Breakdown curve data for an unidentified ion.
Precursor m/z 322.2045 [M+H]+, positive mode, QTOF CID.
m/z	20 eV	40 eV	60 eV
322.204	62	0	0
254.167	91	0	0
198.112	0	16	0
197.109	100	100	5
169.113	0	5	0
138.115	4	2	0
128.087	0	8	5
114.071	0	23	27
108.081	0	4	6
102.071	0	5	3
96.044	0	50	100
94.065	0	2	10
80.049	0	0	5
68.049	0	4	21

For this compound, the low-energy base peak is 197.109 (C10H14FN2O+) and the high-energy base peak is 96.044 (C5H6NO+).
fragments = 254.167 C13H21FN3O+, 197.109 C10H14FN2O+, 114.071 C6H9FN+, 96.044 C5H6NO+, 68.049 C4H6N+
formula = C16H24FN5O
smiles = C(C1CC(F)CN1Cc1cc(C)no1)N(C)CCn1ccnc1
